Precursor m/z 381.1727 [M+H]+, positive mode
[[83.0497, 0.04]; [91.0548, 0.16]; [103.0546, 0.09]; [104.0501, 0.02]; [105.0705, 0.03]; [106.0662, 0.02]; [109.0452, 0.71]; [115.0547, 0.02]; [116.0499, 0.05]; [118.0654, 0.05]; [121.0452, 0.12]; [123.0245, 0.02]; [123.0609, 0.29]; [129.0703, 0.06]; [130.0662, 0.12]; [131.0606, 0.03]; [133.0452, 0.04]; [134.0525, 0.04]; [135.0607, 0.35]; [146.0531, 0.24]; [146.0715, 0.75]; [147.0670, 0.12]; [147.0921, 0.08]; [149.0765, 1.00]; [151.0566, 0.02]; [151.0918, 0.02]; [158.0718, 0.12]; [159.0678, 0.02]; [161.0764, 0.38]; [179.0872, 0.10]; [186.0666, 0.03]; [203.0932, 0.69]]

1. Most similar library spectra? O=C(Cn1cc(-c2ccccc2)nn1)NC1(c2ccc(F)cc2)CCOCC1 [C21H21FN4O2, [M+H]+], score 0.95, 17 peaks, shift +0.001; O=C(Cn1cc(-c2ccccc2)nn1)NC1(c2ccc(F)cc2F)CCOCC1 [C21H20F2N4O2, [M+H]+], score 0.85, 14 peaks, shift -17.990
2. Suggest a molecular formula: C21H21FN4O2
3. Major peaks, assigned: 149.0765 C10H10F+; 146.0715 C8H8N3+; 109.0452 C7H6F+
4. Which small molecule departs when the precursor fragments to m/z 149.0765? C11H12N4O2
5. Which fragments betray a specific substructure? 109.0452 = fluorobenzyl
6. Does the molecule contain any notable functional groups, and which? amide, benzene ring, aryl fluoride
7. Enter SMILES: O=C(Cn1cc(-c2ccccc2)nn1)NC1(c2cccc(F)c2)CCOCC1
8. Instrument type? Bruker timsTOF Pro 2
9. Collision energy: 40 eV
10. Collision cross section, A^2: 196.3
